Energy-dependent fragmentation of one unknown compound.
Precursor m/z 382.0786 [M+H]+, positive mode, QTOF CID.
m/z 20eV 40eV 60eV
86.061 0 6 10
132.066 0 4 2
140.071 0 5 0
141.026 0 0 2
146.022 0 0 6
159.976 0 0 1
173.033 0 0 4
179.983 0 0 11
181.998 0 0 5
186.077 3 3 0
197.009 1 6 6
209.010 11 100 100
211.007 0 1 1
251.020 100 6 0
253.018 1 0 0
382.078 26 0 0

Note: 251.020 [C9H7ClF3N2O+] is the top peak at low CE, replaced by 209.010 [C7H5ClF3N2+] once the energy is high.
FRAGMENTS	251.020 C9H7ClF3N2O+, 209.010 C7H5ClF3N2+, 179.983 C6H2ClF3N+, 86.061 C4H8NO+
FORMULA	C14H15ClF3N3O4
SMILES	c1(C(F)(F)F)cnc(NCCC(=O)N2CCOC(C(=O)O)C2)c(Cl)c1
NAME	4-(3-{[3-chloro-5-(trifluoromethyl)pyridin-2-yl]amino}propanoyl)morpholine-2-carboxylic acid
